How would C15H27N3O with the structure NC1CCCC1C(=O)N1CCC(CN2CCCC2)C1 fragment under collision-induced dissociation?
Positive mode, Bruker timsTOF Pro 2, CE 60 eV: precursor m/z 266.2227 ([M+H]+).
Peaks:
65.039:3 67.053:23 69.007:3 82.065:3 84.081:100 86.096:3 95.049:9 109.088:3 124.087:3 137.081:3 166.111:4
